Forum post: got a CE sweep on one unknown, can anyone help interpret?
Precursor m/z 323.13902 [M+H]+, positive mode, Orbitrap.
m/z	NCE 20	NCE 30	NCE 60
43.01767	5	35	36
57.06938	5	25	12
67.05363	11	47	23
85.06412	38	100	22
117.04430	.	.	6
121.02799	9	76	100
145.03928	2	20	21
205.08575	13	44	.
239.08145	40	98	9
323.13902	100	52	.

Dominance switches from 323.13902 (C19H19N2O3+) to 121.02799 (C7H5O2+) across the collision energy range.
Fragmentation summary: 239.08145 C14H11N2O2+; 205.08575 C12H13O3+; 145.03928 C8H5N2O+; 121.02799 C7H5O2+; 85.06412 C5H9O+; 67.05363 C5H7+; 57.06938 C4H9+; 43.01767 C2H3O+. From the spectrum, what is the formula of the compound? C19H18N2O3. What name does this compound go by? N-(2-cyanophenyl)-4-(tetrahydro-2-furanylmethoxy)benzamide. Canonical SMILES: N#Cc1ccccc1NC(=O)c1ccc(OCC2CCCO2)cc1.
